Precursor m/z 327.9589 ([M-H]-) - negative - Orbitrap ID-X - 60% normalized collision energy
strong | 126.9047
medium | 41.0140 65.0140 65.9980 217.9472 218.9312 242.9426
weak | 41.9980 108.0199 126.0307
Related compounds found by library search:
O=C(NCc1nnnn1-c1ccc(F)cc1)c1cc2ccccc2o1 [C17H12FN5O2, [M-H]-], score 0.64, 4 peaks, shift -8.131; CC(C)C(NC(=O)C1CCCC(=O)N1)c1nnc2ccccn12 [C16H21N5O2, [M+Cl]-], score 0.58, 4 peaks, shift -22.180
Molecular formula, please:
C10H8IN3O2
Proper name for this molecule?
2-amino-6-(4-iodophenoxy)-4-pyrimidinol
SMILES:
c1cc(I)ccc1Oc1cc(=O)[nH]c(N)n1
